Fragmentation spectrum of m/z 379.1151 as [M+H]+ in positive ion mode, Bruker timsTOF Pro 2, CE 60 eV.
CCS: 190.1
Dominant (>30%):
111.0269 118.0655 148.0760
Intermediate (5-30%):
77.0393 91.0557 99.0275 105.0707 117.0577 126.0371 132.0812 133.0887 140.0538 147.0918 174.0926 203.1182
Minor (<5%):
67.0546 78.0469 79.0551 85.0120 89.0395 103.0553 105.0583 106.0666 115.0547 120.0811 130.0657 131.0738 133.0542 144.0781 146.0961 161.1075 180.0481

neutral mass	378.1072
fragments	174.0926 C11H12NO+, 148.0760 C9H10NO+, 133.0887 C9H11N+, 132.0812 C9H10N+, 118.0655 C8H8N+, 117.0577 C8H7N+, 111.0269 C6H7S+, 77.0393 C6H5+
diagnostic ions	91.0557 = benzyl/tropylium, 77.0393 = phenyl
formula	C18H22N2O3S2
rdbe	9
smiles	CC(=O)N1c2ccc(S(=O)(=O)N(C)Cc3sccc3C)cc2CC1C
